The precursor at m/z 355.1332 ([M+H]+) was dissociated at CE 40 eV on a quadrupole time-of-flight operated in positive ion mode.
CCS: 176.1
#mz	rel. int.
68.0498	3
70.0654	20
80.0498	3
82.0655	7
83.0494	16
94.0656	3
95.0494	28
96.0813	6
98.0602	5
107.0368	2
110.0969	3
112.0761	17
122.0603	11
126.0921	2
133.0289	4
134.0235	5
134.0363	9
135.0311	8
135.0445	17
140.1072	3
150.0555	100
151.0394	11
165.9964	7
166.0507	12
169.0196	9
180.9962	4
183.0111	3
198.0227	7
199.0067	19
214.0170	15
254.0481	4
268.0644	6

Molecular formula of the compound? C16H22N2O5S
Candidate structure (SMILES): COc1ccc(S(=O)(=O)N(CC2CCOC2)C2CC2)cc1C(N)=O
